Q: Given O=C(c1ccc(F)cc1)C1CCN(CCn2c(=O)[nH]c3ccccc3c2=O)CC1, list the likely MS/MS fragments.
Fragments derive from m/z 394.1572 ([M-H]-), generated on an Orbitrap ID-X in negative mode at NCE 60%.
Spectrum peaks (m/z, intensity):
41.998 ... 44
116.038 ... 23
118.029 ... 16
145.040 ... 13
160.027 ... 27
161.035 ... 100
174.043 ... 23
204.077 ... 11
